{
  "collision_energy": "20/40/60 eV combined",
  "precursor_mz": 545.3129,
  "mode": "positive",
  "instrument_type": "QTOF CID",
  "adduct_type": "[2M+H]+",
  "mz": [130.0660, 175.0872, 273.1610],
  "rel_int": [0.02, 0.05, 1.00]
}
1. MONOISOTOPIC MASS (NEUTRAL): 272.1525
2. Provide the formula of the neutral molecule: C16H20N2O2
3. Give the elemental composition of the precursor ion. C32H41N4O4+
4. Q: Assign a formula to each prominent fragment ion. 273.1610 C16H21N2O2+, 175.0872 C10H11N2O+
5. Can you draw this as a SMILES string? CCC(C)(C)C(=O)NCc1cc(=O)[nH]c2ccccc12
